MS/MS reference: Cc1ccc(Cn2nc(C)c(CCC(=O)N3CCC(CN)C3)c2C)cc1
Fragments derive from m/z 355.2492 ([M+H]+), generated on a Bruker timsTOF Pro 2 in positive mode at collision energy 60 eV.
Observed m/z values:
109.0771, 4% C6H9N2+
105.0705, 100% C8H9+
103.0551, 13% C8H7+
79.0547, 15% C6H7+
77.0393, 15% C6H5+
CCS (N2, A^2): 193.0
